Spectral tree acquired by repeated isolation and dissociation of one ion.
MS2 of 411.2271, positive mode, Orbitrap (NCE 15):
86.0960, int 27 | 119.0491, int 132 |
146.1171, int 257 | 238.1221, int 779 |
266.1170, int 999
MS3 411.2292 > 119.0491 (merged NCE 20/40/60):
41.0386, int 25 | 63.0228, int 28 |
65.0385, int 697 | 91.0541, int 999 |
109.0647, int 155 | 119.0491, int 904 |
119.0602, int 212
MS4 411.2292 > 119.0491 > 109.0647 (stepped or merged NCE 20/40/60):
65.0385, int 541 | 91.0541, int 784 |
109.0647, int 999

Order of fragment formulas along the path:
C24H31N2O4+ -(C16H24N2O3)-> C8H7O+
{"adduct": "[M+H]+", "formula": "C24H30N2O4", "smiles": "Cc1ccc(C(=O)NC(Cc2ccccc2)C(=O)NC(CC(C)C)C(=O)OC)cc1"}
